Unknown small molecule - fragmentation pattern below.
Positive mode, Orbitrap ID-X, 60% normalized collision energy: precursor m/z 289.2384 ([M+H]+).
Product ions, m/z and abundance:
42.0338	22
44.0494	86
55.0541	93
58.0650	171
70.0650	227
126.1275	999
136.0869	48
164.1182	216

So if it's [M+H]+, the molecule itself is 289.2384 - 1.0073 = 288.2311 Da.
Got 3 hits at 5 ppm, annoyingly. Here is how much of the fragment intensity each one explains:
C17H28N4 -0.9 ppm, 100%
C16H32O4 +3.7 ppm, 5%
C14H29FN4O -4.9 ppm, 86%
Record: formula C17H28N4; mass accuracy -0.9 ppm; RDBE 6; chosen by fragment support.
Peak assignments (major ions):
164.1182 C9H14N3+, loss of C8H15N
136.0869 C7H10N3+, loss of C10H19N
126.1275 C8H16N+, loss of C9H13N3
70.0650 C4H8N+, loss of C13H21N3
58.0650 C3H8N+, loss of C14H21N3
55.0541 C4H7+, loss of C13H22N4
44.0494 C2H6N+, loss of C15H23N3
Substructure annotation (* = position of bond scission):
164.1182 *Nc1nc(C)nc2c1CCCC2
126.1275 *C(C)C1CCN(C)CC1
55.0541 *CCCC*
The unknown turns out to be 2-methyl-N-[1-(1-methylpiperidin-4-yl)ethyl]-5,6,7,8-tetrahydroquinazolin-4-amine; its formula is C17H28N4 and its SMILES is Cc1nc2c(c(NC(C)C3CCN(C)CC3)n1)CCCC2.
